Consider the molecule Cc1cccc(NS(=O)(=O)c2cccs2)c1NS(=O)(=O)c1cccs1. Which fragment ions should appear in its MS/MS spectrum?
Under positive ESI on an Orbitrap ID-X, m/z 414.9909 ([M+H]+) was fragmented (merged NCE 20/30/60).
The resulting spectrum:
| m/z | rel. int. |
|---|---|
| 121.076 | 100 |
| 268.034 | 28 |
| 123.091 | 11 |
| 94.065 | 9 |
| 203.064 | 6 |
| 233.021 | 5 |
| 170.084 | 4 |
